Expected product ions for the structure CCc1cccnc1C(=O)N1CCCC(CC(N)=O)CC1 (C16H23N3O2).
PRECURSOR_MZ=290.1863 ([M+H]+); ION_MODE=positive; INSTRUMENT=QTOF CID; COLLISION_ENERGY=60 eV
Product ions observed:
<m_z>77.0387 78.0340 79.0542 80.0495 106.0655</m_z>
<rel_int>0.22 0.38 0.13 0.05 1.00</rel_int>
<ion>"C6H5+" "C5H4N+" "C6H7+" "C5H6N+" "C7H8N+"</ion>
